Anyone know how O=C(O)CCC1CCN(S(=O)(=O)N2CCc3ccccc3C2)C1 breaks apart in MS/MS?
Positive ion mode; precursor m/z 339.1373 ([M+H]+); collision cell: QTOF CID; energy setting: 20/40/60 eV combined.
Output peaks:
<Mz>82.066 91.055 105.071 115.055 117.058 126.092 130.066 132.082 134.097 142.087 162.023 196.043 241.171 321.128 339.139</Mz>
<ab>27 2 6 5 14 16 9 55 3 3 2 5 9 100 38</ab>
<assignment>"C5H8N+" "C7H7+" "C8H9+" "C9H7+" "C8H7N+" "C7H12NO+" "C9H8N+" "C9H10N+" "C9H12N+" "C7H12NO2+" "C5H8NO3S+" "C9H10NO2S+" "" "C16H21N2O3S+" "C16H23N2O4S+"</assignment>
Collision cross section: 170.3
